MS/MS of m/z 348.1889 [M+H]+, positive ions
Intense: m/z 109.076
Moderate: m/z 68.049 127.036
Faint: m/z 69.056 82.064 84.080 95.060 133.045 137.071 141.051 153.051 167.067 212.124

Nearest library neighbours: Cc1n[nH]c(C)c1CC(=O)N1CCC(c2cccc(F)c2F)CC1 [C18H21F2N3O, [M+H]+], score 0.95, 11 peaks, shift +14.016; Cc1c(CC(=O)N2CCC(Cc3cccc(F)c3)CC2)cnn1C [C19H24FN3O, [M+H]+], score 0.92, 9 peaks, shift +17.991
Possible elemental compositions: C19H23F2N3O (+2.0 ppm), C13H25N5O6 (+3.3 ppm), C18H25N3O4 (-8.3 ppm), C18H31ClFNS (-9.7 ppm); 35 CHNOPSFCl formulas within 10 ppm
Based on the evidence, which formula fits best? C19H23F2N3O
MS2 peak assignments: 127.036 C7H5F2+, 109.076 C6H9N2+, 68.049 C4H6N+
Which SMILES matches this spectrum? Cc1n[nH]c(C)c1CC(=O)N1CCC(Cc2cccc(F)c2F)CC1
Which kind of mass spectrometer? Bruker timsTOF Pro 2
CE: 60 eV
Collision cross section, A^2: 187.7
